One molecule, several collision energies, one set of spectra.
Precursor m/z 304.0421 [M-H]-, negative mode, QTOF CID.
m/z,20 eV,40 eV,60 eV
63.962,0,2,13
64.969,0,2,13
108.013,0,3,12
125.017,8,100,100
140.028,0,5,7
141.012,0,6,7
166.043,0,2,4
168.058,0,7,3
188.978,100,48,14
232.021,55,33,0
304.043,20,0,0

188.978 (C7H6ClO2S-) dominates at low energy and 125.017 (C7H6Cl-) at high energy.
FRAGMENTS: 232.021 C9H11ClNO2S-, 188.978 C7H6ClO2S-, 125.017 C7H6Cl-, 108.013 C2H6NO2S-, 64.969 HO2S-, 63.962 O2S-
FORMULA: C12H16ClNO4S
SMILES: CCN(C(C)C(=O)O)S(=O)(=O)c1ccc(Cl)c(C)c1
